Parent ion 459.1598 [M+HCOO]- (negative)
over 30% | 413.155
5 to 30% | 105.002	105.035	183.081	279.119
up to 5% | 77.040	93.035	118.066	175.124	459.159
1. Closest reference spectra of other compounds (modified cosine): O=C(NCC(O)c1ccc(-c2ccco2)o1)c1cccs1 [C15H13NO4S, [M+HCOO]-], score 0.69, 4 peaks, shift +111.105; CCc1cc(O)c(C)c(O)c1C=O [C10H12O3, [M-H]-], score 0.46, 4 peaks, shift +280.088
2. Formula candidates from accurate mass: C22H26N2O4S (+0.6 ppm), C11H27Cl2F3N8O (-5.1 ppm), C18H32ClFO5S (-6.5 ppm), C21H25F3O5 (-9.2 ppm); 156 CHNOPSFCl formulas within 10 ppm
3. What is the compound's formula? C22H26N2O4S
4. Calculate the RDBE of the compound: 11
5. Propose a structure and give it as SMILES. O=C(NC1CCN(S(=O)(=O)C2CC2)CC1)C(Oc1ccccc1)c1ccccc1
6. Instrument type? Bruker timsTOF Pro 2
7. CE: 20/40/60 eV combined
8. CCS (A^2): 207.3
